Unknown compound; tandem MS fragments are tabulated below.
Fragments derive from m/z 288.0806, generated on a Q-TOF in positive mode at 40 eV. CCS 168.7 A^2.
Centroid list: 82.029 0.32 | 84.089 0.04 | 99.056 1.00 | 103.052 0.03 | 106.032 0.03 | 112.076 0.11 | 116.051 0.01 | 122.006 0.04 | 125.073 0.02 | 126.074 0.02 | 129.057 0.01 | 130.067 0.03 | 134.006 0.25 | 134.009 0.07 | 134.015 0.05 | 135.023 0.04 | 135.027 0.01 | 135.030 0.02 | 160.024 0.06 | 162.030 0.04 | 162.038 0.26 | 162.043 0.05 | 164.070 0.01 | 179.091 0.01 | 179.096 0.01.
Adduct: [M+H]+
Neutral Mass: 287.0728
Precursor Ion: C14H14N3O2S+
Fragments: 162.038 C9H8NS+; 99.056 C4H7N2O+; 82.029 C4H4NO+
Formula: C14H13N3O2S
Rdbe: 10
Groups: amide; nitrile; thioether; benzene ring
Smiles: Cc1cc(NC(=O)C(C)Sc2ccc(C#N)cc2)on1
